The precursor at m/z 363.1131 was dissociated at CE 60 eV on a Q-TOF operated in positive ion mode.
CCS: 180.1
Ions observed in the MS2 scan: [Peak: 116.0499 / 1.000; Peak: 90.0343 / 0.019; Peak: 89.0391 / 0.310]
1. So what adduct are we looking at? [M+H]+
2. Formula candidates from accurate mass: C10H24Cl2N6O2S (-0.1 ppm), C16H15F5N2O2 (+1.3 ppm), C16H18N4O4S (+2.6 ppm), C10H20F2N4O6S (-3.7 ppm), C11H25Cl2N4O3P (+4.7 ppm); 116 CHNOPSFCl formulas within 10 ppm
3. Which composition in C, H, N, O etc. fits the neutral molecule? C16H18N4O4S
4. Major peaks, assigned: 116.0499 C8H6N+; 89.0391 C7H5+
5. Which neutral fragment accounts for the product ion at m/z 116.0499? C8H13N3O4S
6. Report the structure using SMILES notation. Cc1noc(C2CCC(CNS(=O)(=O)Cc3cccc(C#N)c3)O2)n1
